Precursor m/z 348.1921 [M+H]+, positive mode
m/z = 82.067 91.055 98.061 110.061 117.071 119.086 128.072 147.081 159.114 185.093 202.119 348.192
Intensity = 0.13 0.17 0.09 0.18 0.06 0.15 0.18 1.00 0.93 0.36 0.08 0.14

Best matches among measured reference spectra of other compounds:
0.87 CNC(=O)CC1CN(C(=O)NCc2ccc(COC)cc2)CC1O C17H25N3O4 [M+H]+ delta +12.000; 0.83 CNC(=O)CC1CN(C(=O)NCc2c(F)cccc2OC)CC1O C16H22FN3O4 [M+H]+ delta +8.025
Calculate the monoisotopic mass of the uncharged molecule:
347.1845
Formula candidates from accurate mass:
C18H25N3O4 (+0.9 ppm), C18H26ClN5 (-8.2 ppm), C14H21N9O2 (+8.6 ppm), C14H29N5OS2 (+10.0 ppm); 35 CHNOPSFCl formulas within 10 ppm
Chemical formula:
C18H25N3O4
For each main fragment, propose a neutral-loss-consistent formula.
185.093 C8H13N2O3+, 159.114 C7H15N2O2+, 147.081 C10H11O+, 128.072 C6H10NO2+, 119.086 C9H11+, 110.061 C6H8NO+, 91.055 C7H7+, 82.067 C5H8N+
Telltale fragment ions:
91.055 = benzyl/tropylium
Predicted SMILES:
CNC(=O)CC1CN(C(=O)NCc2ccc3c(c2)CCOC3)CC1O
Which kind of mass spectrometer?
Bruker timsTOF Pro 2
CE:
stepped 20/40/60 eV
CCS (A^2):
184.7
